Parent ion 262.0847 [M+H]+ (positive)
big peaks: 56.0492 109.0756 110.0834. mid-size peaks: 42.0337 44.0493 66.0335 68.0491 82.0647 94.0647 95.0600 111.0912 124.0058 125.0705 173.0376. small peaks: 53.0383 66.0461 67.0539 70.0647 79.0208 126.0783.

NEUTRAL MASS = 261.0783
CANDIDATE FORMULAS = C8H17ClFNO5 (-1.9 ppm), C7H17F2N3OS2 (-2.6 ppm), C15H10F3N (+3.4 ppm), C9H15N3O4S (-3.5 ppm); 16 CHNOPSFCl formulas within 5 ppm
FORMULA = C9H15N3O4S
SMILES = c1(C)c(S(=O)(=O)N(C)CC(=O)O)c(C)nn1C
INSTRUMENT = Orbitrap ID-X
COLLISION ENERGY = NCE 60
